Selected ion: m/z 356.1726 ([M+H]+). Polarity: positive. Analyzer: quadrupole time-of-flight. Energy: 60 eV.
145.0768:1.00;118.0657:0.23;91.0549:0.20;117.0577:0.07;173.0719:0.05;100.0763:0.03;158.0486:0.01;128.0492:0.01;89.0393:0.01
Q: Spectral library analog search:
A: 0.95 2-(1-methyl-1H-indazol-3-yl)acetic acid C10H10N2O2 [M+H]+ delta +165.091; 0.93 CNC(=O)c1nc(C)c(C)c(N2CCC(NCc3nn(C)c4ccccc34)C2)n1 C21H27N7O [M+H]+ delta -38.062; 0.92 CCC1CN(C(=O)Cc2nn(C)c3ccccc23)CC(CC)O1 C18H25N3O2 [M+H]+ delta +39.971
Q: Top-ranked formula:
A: C18H21N5O3
Q: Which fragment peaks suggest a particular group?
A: 100.0763 = methylene-morpholinium
Q: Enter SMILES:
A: Cc1nnc(C2CN(C(=O)Cc3nn(C)c4ccccc34)CC(C)O2)o1
Q: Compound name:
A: 2-(1-methyl-1H-indazol-3-yl)-1-[(2R,6R)-2-methyl-6-(5-methyl-1,3,4-oxadiazol-2-yl)morpholin-4-yl]ethan-1-one
